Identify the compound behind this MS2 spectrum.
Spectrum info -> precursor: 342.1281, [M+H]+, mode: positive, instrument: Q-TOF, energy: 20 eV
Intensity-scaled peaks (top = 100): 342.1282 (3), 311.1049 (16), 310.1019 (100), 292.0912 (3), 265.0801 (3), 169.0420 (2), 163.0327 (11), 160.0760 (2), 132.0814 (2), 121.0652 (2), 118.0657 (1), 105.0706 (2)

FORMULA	C18H19N3O2S
SMILES	COCc1ccccc1CNC(=O)Cn1ccc(-c2ccsc2)n1
